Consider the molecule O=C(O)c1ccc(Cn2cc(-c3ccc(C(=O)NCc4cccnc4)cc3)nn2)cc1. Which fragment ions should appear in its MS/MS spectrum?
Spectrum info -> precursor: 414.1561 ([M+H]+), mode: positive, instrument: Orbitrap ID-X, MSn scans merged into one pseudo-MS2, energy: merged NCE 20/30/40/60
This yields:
ms2:
  92.0491: 22
  107.0487: 77
  107.0601: 19
  108.0679: 18
  115.0415: 22
  135.0436: 86
  251.1051: 74
  278.0811: 23
  340.1439: 80
  368.1388: 100
  386.1499: 23
  414.1560: 74
